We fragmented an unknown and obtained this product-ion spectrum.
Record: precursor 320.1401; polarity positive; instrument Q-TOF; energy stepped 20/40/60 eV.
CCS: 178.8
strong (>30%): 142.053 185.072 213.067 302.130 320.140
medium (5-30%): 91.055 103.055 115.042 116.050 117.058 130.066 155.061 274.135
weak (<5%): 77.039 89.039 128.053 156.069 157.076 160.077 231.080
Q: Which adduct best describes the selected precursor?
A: [M+H]+
Q: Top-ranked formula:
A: C19H17N3O2
Q: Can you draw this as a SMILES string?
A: n1(-c2cccc(C)c2)ccc(=O)c(C(=O)Nc2ccccc2C)n1
